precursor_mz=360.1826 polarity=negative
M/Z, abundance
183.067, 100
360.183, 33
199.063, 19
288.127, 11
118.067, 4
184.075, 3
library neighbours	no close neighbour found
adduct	[M-H]-
neutral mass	361.1903
candidate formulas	C17H28FNO6 (-0.5 ppm), C21H23N5O (-1.1 ppm), C12H29ClFN5O4 (+1.8 ppm), C13H30ClF2N5S (+5.6 ppm); 41 CHNOPSFCl formulas within 10 ppm
formula	C21H23N5O
fragments	288.127 C17H14N5-, 183.067 C10H7N4-, 118.067 C8H8N-
smiles	Cc1nc2c3ccccc3nc(N(Cc3ccccc3)CC(C)(C)O)n2n1
instrument	Bruker timsTOF Pro 2
collision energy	20 eV
ccs	191.5
